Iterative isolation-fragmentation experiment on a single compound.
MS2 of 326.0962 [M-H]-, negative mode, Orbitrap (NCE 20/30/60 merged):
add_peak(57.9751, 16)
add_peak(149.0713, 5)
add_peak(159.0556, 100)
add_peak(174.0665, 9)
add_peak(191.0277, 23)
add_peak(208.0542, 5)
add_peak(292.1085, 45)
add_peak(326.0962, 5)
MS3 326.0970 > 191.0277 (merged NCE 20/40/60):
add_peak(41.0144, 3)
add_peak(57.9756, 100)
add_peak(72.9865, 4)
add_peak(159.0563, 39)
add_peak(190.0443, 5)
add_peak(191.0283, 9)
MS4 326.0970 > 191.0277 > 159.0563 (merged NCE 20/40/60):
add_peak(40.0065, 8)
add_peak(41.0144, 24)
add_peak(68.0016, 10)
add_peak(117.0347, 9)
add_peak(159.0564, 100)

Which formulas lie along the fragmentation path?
C17H16N3O2S- -(C8H9NO)-> C9H7N2OS- -(S)-> C9H7N2O-
Anyone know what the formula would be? C17H17N3O2S
Which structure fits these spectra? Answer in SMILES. c1ccc(CC(=O)NNC(=S)NC(=O)c2cccc(C)c2)cc1
